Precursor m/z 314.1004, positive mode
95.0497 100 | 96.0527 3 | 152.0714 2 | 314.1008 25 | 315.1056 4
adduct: [M+H-NH3]+
formula: C15H17F3N2O3
fragments: 95.0497 C6H7O+
smiles: C(=O)(COc1cccc(C(F)(F)F)c1)NC1CCCC1C(N)=O
instrument: Bruker timsTOF Pro 2
collision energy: 20 eV
ccs: 170.7
